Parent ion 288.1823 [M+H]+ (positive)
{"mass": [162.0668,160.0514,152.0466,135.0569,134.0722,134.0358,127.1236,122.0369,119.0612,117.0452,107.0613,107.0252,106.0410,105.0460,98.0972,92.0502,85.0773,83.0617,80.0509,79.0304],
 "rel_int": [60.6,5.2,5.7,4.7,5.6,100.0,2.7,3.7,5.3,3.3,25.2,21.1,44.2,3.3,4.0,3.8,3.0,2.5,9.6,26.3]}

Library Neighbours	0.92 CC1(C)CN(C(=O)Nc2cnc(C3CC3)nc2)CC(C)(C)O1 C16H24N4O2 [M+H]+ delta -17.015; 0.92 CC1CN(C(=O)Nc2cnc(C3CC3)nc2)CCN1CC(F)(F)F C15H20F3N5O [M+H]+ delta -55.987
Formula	C15H21N5O
Smiles	O=C(Nc1cnc(C2CC2)nc1)N1CCN(C2CC2)CC1
Instrument	Bruker timsTOF Pro 2
Collision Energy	60 eV
Ccs	261.4
